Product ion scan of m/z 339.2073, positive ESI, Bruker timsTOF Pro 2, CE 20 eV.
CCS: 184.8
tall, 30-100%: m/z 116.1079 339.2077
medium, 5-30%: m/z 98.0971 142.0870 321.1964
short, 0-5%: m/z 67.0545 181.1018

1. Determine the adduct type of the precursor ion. [M+H]+
2. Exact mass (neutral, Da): 338.1994
3. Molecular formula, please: C21H26N2O2
4. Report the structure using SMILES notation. CN(CC1CC(O)C1)C(=O)NCC(c1ccccc1)c1ccccc1
